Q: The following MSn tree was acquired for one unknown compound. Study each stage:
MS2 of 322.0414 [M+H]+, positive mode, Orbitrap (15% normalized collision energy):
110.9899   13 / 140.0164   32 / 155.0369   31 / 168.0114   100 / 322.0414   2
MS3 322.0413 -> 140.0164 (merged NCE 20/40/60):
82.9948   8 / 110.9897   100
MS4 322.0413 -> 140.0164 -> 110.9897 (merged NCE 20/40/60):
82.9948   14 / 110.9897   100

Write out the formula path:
C14H13ClN3O2S+ -(C8H7ClN2O)-> C6H6NOS+ -(CH3N)-> C5H3OS+
FORMULA: C14H12ClN3O2S
SMILES: O=C(CNC(=O)c1cccs1)NN=Cc1cccc(Cl)c1
